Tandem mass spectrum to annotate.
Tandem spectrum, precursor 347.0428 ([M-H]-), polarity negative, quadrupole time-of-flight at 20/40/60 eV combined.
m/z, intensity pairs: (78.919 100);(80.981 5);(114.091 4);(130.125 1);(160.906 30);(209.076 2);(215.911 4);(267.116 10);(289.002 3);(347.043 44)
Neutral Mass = 348.0507
Precursor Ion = C13H20BrN2O2S-
Fragments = 267.116 C13H19N2O2S-; 160.906 C4H2BrS-; 114.091 C6H12NO-; 80.981 C4HS-; 78.919 Br-
Neutral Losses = BrH (hydrogen bromide) to 267.116
Diagnostic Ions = 78.919 = bromide
Formula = C13H21BrN2O2S
Rdbe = 4
Groups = alcohol, urea, thiophene, aryl bromide
Smiles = CC(C)N(CC(C)(C)O)C(=O)NCc1ccc(Br)s1
Name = 1-[(5-bromothiophen-2-yl)methyl]-3-(2-hydroxy-2-methylpropyl)-3-(propan-2-yl)urea
